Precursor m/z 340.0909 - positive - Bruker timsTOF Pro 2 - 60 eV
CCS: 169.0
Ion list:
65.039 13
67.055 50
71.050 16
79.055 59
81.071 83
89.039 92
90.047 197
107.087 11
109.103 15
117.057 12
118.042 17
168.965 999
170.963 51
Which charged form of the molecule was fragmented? [M+H]+. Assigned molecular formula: C16H22BrNO2. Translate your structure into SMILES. c1ccc(CC(=O)NC2CCOC(C(C)C)C2)c(Br)c1.
